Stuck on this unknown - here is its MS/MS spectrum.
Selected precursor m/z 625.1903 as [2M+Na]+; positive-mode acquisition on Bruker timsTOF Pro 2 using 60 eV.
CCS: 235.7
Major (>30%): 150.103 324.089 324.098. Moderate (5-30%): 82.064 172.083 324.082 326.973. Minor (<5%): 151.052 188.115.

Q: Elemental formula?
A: C14H15N5OS
Q: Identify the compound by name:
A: 2-{1-[3-(1H-pyrazol-1-yl)azetidin-1-yl]ethyl}-5-(thiophen-2-yl)-1,3,4-oxadiazole
Q: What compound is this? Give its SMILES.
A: CC(c1nnc(-c2cccs2)o1)N1CC(n2cccn2)C1
